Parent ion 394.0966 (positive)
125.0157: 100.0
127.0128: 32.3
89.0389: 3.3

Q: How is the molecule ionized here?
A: [M+H]+
Q: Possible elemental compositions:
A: C15H20FNO8S (-0.1 ppm), C9H19ClF2N7O4P (+0.1 ppm), C12H25Cl2N3O5S (+0.3 ppm), C21H16ClN3O3 (+3.3 ppm), C11H20ClN9OS2 (-7.0 ppm); 169 CHNOPSFCl formulas within 10 ppm
Q: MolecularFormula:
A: C21H16ClN3O3
Q: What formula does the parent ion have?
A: C21H17ClN3O3+
Q: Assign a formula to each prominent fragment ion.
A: 125.0157 C7H6Cl+, 89.0389 C7H5+
Q: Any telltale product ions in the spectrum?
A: 125.0157 = chlorobenzyl
Q: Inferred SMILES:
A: Cc1ccc2oc(C(=O)Nc3ccnn3Cc3ccc(Cl)cc3)cc(=O)c2c1
Q: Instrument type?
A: Bruker timsTOF Pro 2
Q: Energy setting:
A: 40 eV
Q: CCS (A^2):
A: 201.9
